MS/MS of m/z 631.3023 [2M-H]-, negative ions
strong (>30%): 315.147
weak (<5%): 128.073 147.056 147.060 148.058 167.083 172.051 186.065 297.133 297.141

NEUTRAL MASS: 316.1535
FORMULA: C16H20N4O3
FRAGMENTS: 315.147 C16H19N4O3-; 172.051 C9H6N3O-
GROUPS: amide, benzene ring, imidazole
SMILES: CNC(=O)C1(NC(=O)c2ccc3[nH]c(=O)n(C)c3c2)CCCC1
INSTRUMENT: Bruker timsTOF Pro 2
COLLISION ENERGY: 20/40/60 eV combined
CCS: 248.9
